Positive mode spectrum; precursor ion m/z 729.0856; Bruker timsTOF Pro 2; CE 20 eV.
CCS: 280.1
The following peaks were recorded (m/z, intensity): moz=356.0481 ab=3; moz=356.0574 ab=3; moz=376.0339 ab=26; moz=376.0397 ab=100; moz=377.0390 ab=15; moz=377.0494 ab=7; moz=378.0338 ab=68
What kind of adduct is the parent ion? [2M+Na]+
Provide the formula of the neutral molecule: C16H16ClNO4S
